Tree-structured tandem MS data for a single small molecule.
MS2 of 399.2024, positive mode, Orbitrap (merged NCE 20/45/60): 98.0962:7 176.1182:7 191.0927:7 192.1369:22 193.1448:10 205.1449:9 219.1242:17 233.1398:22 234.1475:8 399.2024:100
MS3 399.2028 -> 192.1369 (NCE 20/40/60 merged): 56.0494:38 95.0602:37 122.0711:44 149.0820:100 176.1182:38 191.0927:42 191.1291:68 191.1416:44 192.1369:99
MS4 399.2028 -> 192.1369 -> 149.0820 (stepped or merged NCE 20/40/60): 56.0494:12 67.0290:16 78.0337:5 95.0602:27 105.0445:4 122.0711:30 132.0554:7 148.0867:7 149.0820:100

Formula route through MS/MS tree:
C21H27N4O4+ -(C11H11O4)-> C10H16N4+ -(C3H7)-> C7H9N4+
How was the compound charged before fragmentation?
[M+H]+
What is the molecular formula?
C21H26N4O4
Structure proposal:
COc1cc(C(C)=O)ccc1OCC(=O)Nc1cc(N2CCC(C)CC2)ncn1
